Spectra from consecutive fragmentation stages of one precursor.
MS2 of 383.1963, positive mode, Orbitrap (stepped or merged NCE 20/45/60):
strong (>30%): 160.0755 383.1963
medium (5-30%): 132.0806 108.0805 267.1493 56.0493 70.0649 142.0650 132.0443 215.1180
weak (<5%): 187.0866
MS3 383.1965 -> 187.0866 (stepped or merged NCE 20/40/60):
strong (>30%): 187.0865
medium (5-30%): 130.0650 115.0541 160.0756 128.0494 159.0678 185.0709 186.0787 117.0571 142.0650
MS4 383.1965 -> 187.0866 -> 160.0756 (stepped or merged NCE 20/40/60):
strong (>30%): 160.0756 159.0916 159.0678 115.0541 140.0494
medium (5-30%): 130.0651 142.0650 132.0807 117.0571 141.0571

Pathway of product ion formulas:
C22H27N2O4+ -(C11H16O3)-> C11H11N2O+ -(CHN)-> C10H10NO+
How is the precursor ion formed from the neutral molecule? [M+H]+. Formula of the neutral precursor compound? C22H26N2O4. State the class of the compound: Organoheterocyclic compounds / Indolizidines. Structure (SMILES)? N12CCC3(C(=O)Nc4ccccc43)C1CC(C(=COC)C(=O)OC)C(C=C)C2.
